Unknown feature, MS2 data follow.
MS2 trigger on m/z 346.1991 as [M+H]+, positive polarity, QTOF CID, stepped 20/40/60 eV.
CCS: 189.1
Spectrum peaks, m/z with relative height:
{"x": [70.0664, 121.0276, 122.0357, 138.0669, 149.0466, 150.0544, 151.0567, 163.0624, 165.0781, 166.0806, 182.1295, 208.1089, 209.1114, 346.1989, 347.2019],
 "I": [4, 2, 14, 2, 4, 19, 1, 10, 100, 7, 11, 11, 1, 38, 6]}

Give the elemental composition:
C16H23N7O2
Which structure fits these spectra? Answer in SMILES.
CC(C)c1nc(C2CCCN2C(=O)Nc2cnc(N(C)C)nc2)no1
